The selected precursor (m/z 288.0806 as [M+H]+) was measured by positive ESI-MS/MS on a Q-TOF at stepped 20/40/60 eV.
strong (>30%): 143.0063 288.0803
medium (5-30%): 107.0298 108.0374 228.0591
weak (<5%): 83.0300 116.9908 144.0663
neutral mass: 287.0724
precursor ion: C13H16ClFNO3+
formula: C13H15ClFNO3
name: methyl 4-[(2-chloro-5-fluorophenyl)methyl]morpholine-2-carboxylate
smiles: COC(=O)C1CN(Cc2cc(F)ccc2Cl)CCO1
